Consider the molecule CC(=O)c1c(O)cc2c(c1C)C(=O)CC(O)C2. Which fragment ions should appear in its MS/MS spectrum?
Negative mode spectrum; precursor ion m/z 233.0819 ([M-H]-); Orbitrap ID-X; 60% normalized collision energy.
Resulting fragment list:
m/e	I(rel)
59.014	156
121.066	1000
145.066	34
147.045	88
147.081	56
149.061	442
158.037	33
162.069	34
163.076	424
172.053	55
173.061	203
191.071	226
215.071	32
